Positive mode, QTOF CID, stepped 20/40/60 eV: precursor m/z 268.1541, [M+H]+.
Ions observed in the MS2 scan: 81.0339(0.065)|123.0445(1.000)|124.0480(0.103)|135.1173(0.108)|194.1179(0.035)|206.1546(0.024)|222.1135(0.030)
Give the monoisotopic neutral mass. 267.1471
What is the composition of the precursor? C14H22NO4+
Formula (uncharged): C14H21NO4
What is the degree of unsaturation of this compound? 5
Molecular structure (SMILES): CCOC(=O)C(C)(C)N(C)C(=O)c1cc(C)oc1C
